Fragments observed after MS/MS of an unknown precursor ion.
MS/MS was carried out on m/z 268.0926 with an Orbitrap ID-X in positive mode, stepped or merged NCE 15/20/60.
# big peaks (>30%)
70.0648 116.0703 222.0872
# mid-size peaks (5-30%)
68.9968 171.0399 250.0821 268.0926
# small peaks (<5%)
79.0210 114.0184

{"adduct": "[M+H]+", "neutral_losses": "H2O (water) to 250.0821; CH2O2 (formic acid (or H2O + CO)) to 222.0872", "formula": "C11H13N3O5", "smiles": "Cn1c(=O)[nH]cc(C(=O)N2CCCC2C(=O)O)c1=O"}
